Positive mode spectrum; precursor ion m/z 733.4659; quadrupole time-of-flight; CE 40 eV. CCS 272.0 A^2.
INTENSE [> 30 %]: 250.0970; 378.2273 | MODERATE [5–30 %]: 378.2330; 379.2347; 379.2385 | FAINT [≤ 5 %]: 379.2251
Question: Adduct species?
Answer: [2M+Na]+
Question: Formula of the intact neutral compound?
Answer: C20H29N5O
Question: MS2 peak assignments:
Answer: 378.2273 C20H29N5NaO+; 250.0970 C15H12N3O+
Question: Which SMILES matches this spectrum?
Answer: Cc1cn(C(C)c2ccccc2)nc1NC(=O)NCC1CCN(C)CC1
